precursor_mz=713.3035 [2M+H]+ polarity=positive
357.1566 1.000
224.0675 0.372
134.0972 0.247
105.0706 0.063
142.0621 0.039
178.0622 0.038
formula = C18H20N4O4
fragments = 178.0622 C8H8N3O2+; 142.0621 C5H8N3O2+; 134.0972 C9H12N+; 105.0706 C8H9+
name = 2-{3-[5-oxo-1-(2-phenylethyl)pyrrolidine-3-amido]-1H-pyrazol-1-yl}acetic acid
smiles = O=C(O)Cn1ccc(NC(=O)C2CC(=O)N(CCc3ccccc3)C2)n1
instrument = Bruker timsTOF Pro 2
collision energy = stepped 20/40/60 eV
ccs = 250.9
